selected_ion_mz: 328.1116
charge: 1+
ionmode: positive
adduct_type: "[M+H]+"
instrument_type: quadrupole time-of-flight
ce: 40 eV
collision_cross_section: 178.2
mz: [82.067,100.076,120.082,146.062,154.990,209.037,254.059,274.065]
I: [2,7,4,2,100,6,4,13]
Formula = C16H19ClFNO3
Smiles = O=C(c1ccc(OC2CCC2)cc1Cl)N1CCC(F)(CO)C1
